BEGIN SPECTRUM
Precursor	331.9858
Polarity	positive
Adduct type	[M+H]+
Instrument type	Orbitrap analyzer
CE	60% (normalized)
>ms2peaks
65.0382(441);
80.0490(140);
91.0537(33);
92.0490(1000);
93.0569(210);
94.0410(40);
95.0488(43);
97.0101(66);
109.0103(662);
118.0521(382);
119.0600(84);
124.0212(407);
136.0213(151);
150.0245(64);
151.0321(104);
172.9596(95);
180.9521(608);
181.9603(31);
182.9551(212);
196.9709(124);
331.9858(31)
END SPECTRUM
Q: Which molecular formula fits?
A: C14H10BrN3S
Q: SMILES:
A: c1(Nc2nnc(-c3ccc(Br)cc3)s2)ccccc1
